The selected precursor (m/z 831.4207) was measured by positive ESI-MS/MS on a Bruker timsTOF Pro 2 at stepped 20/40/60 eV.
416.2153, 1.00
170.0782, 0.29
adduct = [2M+H]+
formula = C23H27F2N3O2
